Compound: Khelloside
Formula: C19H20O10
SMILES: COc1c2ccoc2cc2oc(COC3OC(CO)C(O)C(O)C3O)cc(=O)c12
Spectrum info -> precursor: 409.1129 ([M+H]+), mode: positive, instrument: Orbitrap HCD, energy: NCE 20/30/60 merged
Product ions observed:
strong (>30%): 186.031 232.037 247.060 409.113
medium (5-30%): 85.028 187.039 201.055 203.034 230.058
weak (<5%): 69.033 216.042 231.066
